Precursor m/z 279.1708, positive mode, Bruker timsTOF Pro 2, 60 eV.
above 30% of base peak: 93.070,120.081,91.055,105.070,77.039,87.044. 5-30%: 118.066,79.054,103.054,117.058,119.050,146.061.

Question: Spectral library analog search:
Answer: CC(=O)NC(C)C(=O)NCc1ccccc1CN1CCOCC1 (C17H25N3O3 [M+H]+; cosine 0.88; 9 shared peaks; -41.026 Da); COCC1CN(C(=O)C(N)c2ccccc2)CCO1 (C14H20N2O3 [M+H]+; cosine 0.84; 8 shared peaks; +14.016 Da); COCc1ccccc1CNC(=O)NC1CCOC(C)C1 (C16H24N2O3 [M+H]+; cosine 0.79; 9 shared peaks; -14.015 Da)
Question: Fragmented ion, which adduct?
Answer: [M+H]+
Question: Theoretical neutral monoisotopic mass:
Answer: 278.1630
Question: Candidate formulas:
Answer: C15H22N2O3 (+1.7 ppm), C13H24F2N2S (+2.5 ppm), C10H23ClN6O (+4.8 ppm), C15H25ClF2 (+8.0 ppm); 12 CHNOPSFCl formulas within 10 ppm
Question: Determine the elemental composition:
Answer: C15H22N2O3
Question: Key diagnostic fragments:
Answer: 91.055 = benzyl/tropylium, 77.039 = phenyl
Question: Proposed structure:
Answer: c1cccc(CNC(=O)C2COCCO2)c1CN(C)C
Question: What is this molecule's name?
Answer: N-({2-[(dimethylamino)methyl]phenyl}methyl)-1,4-dioxane-2-carboxamide
